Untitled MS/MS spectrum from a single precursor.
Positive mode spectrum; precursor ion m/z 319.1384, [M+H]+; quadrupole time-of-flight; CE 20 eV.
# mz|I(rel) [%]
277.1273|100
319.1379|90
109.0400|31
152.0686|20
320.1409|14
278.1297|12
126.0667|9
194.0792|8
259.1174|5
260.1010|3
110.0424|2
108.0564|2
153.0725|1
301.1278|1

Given [M+H]+, one obtains M = 319.1384 - 1.0073 = 318.1311 Da.
Of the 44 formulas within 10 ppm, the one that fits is C13H17F3N4O2 (+2.4 ppm, RDBE 6).
Taking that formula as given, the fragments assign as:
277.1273 C11H16F3N4O+, loss of ketene (C2H2O)
260.1010 C11H13F3N3O+, loss of C2H5NO
259.1174 C11H14F3N4+, loss of C2H4O2
194.0792 C8H11F3NO+, loss of C5H7N3O
152.0686 C6H9F3N+, loss of C7H9N3O2
126.0667 C5H8N3O+, loss of C8H10F3NO
109.0400 C5H5N2O+, loss of C8H13F3N2O
These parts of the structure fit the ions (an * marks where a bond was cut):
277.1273 *N1CC(NC(=O)c2cn(C)cn2)CCC1C(F)(F)F
260.1010 *CC(CCC(*)C(F)(F)F)NC(=O)c1cn(C)cn1
194.0792 *C1CCC(C(F)(F)F)N(C(C)=O)C1
152.0686 *C1CCC(C(F)(F)F)N(*)C1
So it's n1(C)cnc(C(=O)NC2CCC(C(F)(F)F)N(C(C)=O)C2)c1, which fits C13H17F3N4O2.
